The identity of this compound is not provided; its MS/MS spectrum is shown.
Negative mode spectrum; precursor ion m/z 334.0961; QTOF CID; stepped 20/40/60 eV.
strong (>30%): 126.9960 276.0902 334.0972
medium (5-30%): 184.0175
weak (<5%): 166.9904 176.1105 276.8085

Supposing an [M-H]- ion, M works out to 334.0961 + 1.0073 = 335.1034 Da.
Of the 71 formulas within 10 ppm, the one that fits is C16H18ClN3O3 (-0.9 ppm, RDBE 9).
Main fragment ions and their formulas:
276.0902 C14H15ClN3O-, loss of C2H2O2
184.0175 C8H7ClNO2-, loss of C8H10N2O
166.9904 C8H4ClO2-, loss of C8H13N3O
126.9960 C6H4ClO-, loss of C10H13N3O2
Bond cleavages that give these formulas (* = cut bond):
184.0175 *NC(=O)COc1ccc(Cl)cc1
166.9904 *C(=O)COc1ccc(Cl)cc1
126.9960 *Oc1ccc(Cl)cc1
It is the C16H18ClN3O3 compound drawn as Cn1nccc1C1OCCC1NC(=O)COc1ccc(Cl)cc1.
